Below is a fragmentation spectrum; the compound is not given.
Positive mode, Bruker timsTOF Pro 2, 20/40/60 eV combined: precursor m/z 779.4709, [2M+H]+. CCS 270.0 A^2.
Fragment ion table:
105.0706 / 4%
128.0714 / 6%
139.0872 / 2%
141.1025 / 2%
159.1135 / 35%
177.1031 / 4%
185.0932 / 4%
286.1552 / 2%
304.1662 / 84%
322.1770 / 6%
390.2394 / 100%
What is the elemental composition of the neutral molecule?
C21H31N3O4
Structure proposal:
CNC(=O)CC1CN(C(=O)NCc2cccc(COC3CCCC3)c2)CC1O
